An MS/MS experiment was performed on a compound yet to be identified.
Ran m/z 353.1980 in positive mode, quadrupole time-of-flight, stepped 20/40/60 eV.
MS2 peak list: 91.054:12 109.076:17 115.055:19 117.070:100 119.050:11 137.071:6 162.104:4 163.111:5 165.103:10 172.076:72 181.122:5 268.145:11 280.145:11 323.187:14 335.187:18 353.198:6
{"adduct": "[M+H]+", "neutral_mass": "352.1899", "precursor_ion": "C20H25N4O2+", "fragments": "335.187 C20H23N4O+, 323.187 C19H23N4O+, 172.076 C11H10NO+, 109.076 C6H9N2+, 91.054 C7H7+", "neutral_losses": "H2O (water) to 335.187; CH2O (formaldehyde) to 323.187", "formula": "C20H24N4O2", "rdbe": "11", "groups": "secondary amine; benzene ring; pyrazole", "smiles": "Cc1ccc(-c2cnc(CNC3CCOC3c3cn(C)nc3C)o2)cc1"}
